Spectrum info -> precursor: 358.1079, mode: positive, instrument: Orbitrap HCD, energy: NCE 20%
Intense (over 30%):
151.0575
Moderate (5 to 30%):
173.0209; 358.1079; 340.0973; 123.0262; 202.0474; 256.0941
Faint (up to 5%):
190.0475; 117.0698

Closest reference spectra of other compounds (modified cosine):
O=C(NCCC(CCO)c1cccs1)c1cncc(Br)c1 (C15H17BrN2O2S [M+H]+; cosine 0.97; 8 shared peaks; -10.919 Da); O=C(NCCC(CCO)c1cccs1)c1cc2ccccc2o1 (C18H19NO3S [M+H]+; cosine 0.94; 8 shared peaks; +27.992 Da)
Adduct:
[M+H]+
Neutral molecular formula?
C17H18F3NO2S
Annotate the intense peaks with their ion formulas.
340.0973 C17H17F3NOS+; 256.0941 C13H13F3NO+; 202.0474 C9H7F3NO+; 190.0475 C8H7F3NO+; 173.0209 C8H4F3O+; 151.0575 C9H11S+; 123.0262 C7H7S+
SMILES:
O=C(NCCC(CCO)c1ccsc1)c1cccc(C(F)(F)F)c1
